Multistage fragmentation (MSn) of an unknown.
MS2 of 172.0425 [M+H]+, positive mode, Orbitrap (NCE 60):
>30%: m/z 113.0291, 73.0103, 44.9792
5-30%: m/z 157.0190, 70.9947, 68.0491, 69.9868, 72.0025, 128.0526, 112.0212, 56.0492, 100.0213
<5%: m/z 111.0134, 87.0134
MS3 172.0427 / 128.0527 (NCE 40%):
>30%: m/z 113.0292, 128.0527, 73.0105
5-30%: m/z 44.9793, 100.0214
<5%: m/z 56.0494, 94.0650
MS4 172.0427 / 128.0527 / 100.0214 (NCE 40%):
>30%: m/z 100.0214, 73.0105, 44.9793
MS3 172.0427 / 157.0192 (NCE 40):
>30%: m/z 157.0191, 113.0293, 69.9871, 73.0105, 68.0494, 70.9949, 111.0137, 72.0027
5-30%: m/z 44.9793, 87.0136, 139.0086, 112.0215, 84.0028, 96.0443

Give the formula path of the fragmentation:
C7H10NO2S+, minus CO2 gives C6H10NS+, minus C2H4 gives C4H6NS+
C7H10NO2S+, minus CH3 gives C6H7NO2S+
MolecularFormula: C7H9NO2S
Tentative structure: CCc1nc(C)c(C(=O)O)s1
